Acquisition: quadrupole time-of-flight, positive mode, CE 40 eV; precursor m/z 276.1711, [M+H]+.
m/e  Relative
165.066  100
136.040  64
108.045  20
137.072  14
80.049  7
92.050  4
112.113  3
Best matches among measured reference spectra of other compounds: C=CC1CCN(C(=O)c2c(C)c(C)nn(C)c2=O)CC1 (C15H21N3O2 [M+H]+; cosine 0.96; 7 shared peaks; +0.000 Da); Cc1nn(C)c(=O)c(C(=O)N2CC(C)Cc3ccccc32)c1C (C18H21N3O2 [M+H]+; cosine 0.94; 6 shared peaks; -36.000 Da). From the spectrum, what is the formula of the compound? C15H21N3O2. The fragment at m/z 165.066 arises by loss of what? C7H13N. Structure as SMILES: Cc1nn(C)c(=O)c(C(=O)N2CC3CCCC3C2)c1C.
